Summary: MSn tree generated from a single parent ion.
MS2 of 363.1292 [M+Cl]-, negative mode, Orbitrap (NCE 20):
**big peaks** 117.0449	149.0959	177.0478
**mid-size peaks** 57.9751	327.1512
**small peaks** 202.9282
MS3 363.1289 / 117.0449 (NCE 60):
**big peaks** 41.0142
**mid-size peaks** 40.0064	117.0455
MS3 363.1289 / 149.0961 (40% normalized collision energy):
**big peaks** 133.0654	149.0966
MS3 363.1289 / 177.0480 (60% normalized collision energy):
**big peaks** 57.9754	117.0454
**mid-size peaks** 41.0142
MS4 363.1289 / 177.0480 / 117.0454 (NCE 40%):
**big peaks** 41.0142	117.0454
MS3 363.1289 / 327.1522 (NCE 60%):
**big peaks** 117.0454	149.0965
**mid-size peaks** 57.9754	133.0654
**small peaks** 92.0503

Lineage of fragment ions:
C19H24ClN2OS-, minus C9H11ClN2S gives C10H13O-
C19H24ClN2OS-, minus ClH gives C19H23N2OS-
1. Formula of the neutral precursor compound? C19H24N2OS
2. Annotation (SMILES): CC(C)(C)c1ccc(OCCNC(=S)Nc2ccccc2)cc1
